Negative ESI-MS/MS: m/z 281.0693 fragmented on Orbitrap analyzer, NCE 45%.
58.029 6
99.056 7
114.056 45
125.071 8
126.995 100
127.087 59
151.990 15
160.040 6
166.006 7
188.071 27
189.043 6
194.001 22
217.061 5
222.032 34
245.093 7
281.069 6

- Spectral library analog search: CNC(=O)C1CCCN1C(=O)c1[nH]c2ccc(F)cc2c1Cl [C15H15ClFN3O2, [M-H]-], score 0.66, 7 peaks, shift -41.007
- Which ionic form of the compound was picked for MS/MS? [M-H]-
- How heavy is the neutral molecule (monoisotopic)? 282.0771
- Formula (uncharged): C13H15ClN2O3
- Label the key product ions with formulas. 222.032 C11H9ClNO2-; 194.001 C9H5ClNO2-; 188.071 C11H10NO2-; 127.087 C6H11N2O-; 126.995 C6H4ClO-
- Translate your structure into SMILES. CNC(=O)C1CCCN1C(=O)c1ccc(O)c(Cl)c1
- Give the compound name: 1-(3-chloro-4-hydroxybenzoyl)-N-methylpyrrolidine-2-carboxamide
